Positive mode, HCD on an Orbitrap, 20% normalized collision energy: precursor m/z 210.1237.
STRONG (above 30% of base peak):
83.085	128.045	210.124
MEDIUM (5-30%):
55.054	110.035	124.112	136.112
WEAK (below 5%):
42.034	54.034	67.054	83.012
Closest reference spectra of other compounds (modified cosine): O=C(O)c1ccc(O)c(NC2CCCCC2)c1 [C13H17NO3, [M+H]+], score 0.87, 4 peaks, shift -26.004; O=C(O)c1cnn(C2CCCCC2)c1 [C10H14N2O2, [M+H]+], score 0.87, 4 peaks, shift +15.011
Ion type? [M+H]+
Neutral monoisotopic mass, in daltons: 209.1164
Candidate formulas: C10H15N3O2 (0.0 ppm), C5H16ClN7 (+4.1 ppm)
MolecularFormula: C10H15N3O2
Assigned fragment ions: 128.045 C4H6N3O2+, 110.035 C4H4N3O+, 83.085 C6H11+, 67.054 C5H7+, 55.054 C4H7+
Deduced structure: Cc1c(C(=O)O)nnn1CC1CCCC1
